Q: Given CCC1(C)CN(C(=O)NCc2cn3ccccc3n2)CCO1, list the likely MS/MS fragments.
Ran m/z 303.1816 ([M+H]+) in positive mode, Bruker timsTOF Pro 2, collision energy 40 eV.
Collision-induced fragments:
<70.029, 0.02>
<105.045, 0.05>
<131.061, 1.00>
<174.066, 0.16>
